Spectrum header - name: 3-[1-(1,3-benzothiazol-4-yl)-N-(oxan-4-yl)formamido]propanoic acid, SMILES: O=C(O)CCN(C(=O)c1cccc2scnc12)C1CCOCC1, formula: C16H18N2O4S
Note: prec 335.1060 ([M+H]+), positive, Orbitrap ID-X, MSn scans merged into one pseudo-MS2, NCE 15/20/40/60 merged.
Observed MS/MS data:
strong (>30%): 134.0058 180.0113 251.0485
medium (5-30%): 63.0228 90.0337 106.9949 152.0163 161.0167 162.0007 162.0120 179.0274 191.0273 233.0380 245.0743 263.0486 317.0957 335.1061
weak (<5%): 55.0178 67.0541 85.0647
